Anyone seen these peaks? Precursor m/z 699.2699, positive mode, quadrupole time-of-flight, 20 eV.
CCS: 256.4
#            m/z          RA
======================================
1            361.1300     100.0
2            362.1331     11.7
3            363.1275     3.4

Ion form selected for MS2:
[2M+Na]+
Assigned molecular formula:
C17H23ClN2O3
